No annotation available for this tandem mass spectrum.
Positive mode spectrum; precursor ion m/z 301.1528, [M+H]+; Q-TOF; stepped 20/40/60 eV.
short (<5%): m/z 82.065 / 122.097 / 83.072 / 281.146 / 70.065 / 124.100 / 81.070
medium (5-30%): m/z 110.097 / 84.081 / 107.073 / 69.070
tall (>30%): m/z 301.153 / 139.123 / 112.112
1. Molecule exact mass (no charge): 300.1449
2. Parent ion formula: C15H20F3N2O+
3. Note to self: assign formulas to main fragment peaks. 139.123 C8H15N2+; 112.112 C7H14N+; 110.097 C7H12N+; 107.073 C7H9N+; 84.081 C5H10N+; 83.072 C5H9N+; 82.065 C5H8N+; 69.070 C5H9+
4. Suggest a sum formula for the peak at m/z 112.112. C7H14N+
5. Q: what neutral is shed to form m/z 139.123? C7H5F3O
6. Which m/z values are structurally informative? 84.081 = tetrahydropyridinium (piperidine type)
7. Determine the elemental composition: C15H19F3N2O
8. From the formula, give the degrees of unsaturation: 6
9. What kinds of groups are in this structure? amide; tertiary amine; benzene ring; piperidine; aryl fluoride
10. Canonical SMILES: CC1CN(C)CCC1NC(=O)C(F)(F)c1ccc(F)cc1
